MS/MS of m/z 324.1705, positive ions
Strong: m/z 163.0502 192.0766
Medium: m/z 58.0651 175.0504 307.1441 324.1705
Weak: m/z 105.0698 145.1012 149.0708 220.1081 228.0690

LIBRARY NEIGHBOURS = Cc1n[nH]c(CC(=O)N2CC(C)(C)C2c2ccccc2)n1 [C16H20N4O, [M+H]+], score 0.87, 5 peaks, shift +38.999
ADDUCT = [M+H]+
FORMULA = C19H21N3O2
SMILES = O=C(Nc1cccc(C(N)=O)c1)N1CC(C)(C)C1c1ccccc1
INSTRUMENT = Orbitrap ID-X
COLLISION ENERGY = 15% (normalized)
